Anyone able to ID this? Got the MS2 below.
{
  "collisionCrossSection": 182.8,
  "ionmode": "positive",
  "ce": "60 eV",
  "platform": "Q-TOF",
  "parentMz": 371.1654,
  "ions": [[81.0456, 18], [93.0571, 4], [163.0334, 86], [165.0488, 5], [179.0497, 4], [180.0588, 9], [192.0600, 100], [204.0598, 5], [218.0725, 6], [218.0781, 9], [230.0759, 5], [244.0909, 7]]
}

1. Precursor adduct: [M+H]+
2. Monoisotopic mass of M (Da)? 370.1576
3. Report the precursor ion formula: C18H23N6OS+
4. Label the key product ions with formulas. 244.0909 C13H14N3S+, 230.0759 C12H12N3S+, 204.0598 C10H10N3S+, 192.0600 C9H10N3S+, 180.0588 C8H10N3S+, 165.0488 C8H9N2S+, 163.0334 C8H7N2S+, 81.0456 C4H5N2+
5. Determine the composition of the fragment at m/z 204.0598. C10H10N3S+
6. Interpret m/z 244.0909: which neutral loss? C5H9N3O
7. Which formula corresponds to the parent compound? C18H22N6OS
8. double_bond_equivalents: 11
9. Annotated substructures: amide, aniline nitrogen, piperidine, thiophene, imidazole, pyrimidine
10. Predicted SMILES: Cc1sc2ncnc(N3CCC(C(=O)NCc4c[nH]cn4)CC3)c2c1C
